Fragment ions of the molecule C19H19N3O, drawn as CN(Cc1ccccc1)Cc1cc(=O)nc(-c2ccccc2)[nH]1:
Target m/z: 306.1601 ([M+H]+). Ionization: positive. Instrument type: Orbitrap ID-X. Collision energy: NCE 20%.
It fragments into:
| mz | RA % | annotation |
| :--- | :--- | :--- |
| 91.0538 | 32 | C7H7+ |
| 186.0912 | 5 |  |
| 214.0974 | 7 | C12H12N3O+ |
| 306.1602 | 100 | C19H20N3O+ |
